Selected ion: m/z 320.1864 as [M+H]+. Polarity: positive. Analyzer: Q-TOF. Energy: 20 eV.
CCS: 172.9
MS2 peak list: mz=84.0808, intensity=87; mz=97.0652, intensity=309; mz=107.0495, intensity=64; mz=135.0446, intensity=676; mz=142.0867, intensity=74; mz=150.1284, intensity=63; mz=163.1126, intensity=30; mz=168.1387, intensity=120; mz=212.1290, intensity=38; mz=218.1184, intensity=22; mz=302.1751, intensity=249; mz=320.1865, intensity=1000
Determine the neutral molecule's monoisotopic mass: 319.1784. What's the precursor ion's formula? C18H26NO4+. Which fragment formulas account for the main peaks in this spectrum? 302.1751 C18H24NO3+; 135.0446 C8H7O2+; 97.0652 C6H9O+. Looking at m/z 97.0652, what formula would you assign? C6H9O+. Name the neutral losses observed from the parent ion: H2O (water) to 302.1751. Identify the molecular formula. C18H25NO4. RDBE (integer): 7. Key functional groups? amide, morpholine, furan. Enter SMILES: CC1(C)CN(C(=O)c2ccoc2C2CC2)CC2(CCCOC2)O1.
